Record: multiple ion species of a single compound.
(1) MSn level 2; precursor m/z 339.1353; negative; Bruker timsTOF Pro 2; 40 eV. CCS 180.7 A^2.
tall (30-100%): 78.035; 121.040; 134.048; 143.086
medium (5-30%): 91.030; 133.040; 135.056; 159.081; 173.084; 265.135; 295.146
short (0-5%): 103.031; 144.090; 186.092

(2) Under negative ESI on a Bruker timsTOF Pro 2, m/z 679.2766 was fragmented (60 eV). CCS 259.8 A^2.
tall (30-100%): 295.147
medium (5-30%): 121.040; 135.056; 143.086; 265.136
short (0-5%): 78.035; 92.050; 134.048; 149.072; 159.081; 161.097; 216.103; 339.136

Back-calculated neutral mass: 340.1426 from 339.1353 as [M-H]-, 340.1419 from 679.2766 as [2M-H]-.
FORMULA	C19H20N2O4
FRAGMENTS	from the [2M-H]- precursor, 295.147 C18H19N2O2-; 265.136 C17H17N2O-; 143.086 C11H11-; 135.056 C7H7N2O-; 121.040 C6H5N2O-
SMILES	COc1ccc2c(c1)CCCC2CNC(=O)c1cccc(C(=O)O)n1
